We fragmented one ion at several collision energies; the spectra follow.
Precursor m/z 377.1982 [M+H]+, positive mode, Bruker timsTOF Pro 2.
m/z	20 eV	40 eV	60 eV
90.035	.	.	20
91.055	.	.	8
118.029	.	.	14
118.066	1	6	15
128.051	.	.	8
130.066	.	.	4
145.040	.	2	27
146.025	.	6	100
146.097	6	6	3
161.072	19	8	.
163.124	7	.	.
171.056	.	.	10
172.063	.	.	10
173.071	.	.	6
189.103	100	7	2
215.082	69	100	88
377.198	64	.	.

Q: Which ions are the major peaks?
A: 215.082 C12H11N2O2+, 189.103 C11H13N2O+, 161.072 C9H9N2O+, 145.040 C8H5N2O+, 118.066 C8H8N+, 118.029 C7H4NO+, 90.035 C6H4N+
Q: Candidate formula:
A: C22H24N4O2
Q: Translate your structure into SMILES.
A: Cc1nc(-c2ccc(NC(=O)N3CCC(Nc4ccccc4)C3)cc2)oc1C
